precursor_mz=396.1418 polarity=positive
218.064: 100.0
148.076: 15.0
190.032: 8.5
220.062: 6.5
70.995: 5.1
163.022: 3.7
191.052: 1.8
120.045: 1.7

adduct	[M+H]+
neutral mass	395.1337
formula	C18H25N3O3S2
fragments	218.064 C12H12NOS+, 190.032 C10H8NOS+
name	N-(1-{[2-(4-ethoxyphenyl)-1,3-thiazol-4-yl]methyl}piperidin-4-yl)methanesulfonamide
smiles	CCOc1ccc(-c2nc(CN3CCC(NS(C)(=O)=O)CC3)cs2)cc1
instrument	Bruker timsTOF Pro 2
collision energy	40 eV
ccs	202.9
